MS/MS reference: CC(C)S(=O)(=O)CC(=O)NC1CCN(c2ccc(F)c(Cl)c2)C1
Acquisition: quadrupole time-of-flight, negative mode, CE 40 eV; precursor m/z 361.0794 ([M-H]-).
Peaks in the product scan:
63.962;0.07,78.986;1.00,121.033;0.30
CCS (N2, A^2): 187.0
